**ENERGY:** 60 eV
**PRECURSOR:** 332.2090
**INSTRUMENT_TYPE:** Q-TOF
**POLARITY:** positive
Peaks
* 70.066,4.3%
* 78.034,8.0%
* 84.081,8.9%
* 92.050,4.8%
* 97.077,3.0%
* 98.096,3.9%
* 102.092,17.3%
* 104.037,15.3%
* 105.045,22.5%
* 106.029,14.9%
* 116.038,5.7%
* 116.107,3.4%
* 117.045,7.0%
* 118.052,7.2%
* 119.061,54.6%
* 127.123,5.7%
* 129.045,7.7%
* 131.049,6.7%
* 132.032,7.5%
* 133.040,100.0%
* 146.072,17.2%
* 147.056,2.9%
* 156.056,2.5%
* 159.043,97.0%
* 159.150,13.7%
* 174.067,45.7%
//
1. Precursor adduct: [M+H]+
2. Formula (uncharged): C17H25N5O2
3. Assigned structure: COCCN1CCN(C(=O)c2c[nH]cc2-c2cnn(C)c2)CC1C
